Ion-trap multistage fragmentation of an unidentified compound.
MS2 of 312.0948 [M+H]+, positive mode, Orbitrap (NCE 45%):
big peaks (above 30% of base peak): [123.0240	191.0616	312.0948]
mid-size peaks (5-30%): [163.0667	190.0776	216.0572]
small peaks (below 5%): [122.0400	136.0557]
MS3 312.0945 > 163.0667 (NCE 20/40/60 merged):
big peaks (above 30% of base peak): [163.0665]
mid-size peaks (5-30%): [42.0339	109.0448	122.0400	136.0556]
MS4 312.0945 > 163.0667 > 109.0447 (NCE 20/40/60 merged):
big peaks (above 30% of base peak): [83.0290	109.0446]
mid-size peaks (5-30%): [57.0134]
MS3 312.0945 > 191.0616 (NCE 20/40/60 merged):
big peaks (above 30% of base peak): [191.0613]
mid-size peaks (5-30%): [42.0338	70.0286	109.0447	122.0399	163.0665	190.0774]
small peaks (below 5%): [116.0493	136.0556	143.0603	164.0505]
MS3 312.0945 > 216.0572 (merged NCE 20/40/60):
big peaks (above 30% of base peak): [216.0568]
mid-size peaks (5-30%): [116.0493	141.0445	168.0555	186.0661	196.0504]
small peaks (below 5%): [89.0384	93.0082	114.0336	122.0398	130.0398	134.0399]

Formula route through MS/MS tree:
C17H12F2N3O+ -(C6H5F)-> C11H7FN3O+
What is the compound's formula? C17H11F2N3O. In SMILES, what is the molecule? O=C(Nc1cnc(-c2ccc(F)cc2)nc1)c1ccc(F)cc1.
